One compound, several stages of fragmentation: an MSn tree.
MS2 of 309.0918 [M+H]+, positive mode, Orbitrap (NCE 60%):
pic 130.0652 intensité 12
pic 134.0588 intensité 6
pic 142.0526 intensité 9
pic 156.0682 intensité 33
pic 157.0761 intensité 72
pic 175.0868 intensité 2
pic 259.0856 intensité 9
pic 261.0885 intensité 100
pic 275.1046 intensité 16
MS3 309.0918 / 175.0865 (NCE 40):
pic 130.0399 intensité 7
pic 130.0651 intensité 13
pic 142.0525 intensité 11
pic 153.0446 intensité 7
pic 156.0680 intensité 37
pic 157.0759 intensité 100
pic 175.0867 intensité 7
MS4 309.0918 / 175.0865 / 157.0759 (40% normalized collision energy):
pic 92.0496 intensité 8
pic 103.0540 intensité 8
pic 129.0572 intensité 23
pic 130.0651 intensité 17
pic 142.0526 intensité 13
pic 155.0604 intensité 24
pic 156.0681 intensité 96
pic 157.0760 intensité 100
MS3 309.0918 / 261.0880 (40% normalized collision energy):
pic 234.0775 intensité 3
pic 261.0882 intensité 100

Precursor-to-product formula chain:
C15H13N6S+, minus CH4S gives C14H9N6+
Write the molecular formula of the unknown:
C15H12N6S
Deduced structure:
Cc1nc2ccccc2nc1CSc1ncnc2nc[nH]c12
